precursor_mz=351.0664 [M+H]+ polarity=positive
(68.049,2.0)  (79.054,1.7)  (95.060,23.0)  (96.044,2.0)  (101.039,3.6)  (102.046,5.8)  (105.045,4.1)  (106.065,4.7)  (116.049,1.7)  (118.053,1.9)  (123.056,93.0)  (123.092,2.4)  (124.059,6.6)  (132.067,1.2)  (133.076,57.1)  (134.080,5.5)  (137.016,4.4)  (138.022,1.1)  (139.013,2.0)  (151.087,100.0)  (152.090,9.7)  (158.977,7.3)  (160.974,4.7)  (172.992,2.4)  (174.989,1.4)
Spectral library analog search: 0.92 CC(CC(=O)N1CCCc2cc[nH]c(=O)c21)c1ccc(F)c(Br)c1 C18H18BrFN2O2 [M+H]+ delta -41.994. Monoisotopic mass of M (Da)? 350.0589. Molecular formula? C17H16Cl2N2O2. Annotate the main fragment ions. 151.087 C8H11N2O+; 133.076 C8H9N2+; 123.056 C6H7N2O+. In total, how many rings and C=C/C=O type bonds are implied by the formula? 10. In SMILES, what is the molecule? c1(Cl)ccc(CCC(=O)N2CCCc3cc[nH]c(=O)c32)c(Cl)c1. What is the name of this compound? 1-[3-(2,4-dichlorophenyl)propanoyl]-1,2,3,4,7,8-hexahydro-1,7-naphthyridin-8-one. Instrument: Bruker timsTOF Pro 2. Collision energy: 60 eV. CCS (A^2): 175.3.
